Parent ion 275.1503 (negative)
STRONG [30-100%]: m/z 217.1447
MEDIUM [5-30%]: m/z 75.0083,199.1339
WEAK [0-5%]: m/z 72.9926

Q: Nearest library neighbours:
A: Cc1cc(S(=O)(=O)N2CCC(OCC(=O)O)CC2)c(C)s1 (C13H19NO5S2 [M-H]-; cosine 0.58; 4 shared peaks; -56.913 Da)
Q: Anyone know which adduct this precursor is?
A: [M-H]-
Q: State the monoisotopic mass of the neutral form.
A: 276.1573
Q: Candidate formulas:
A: C9H21ClN8 (-0.7 ppm), C9H20F4N4O (+0.9 ppm), C13H24O6 (+1.0 ppm), C14H28OS2 (-2.1 ppm), C14H20N4O2 (-3.8 ppm)
Q: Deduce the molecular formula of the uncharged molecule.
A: C13H24O6
Q: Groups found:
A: carboxylic acid; long alkyl chain
Q: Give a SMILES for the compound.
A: O=C(O)COCCCCCCCCCOCC(=O)O
Q: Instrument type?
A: Orbitrap ID-X
Q: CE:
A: 45% (normalized)
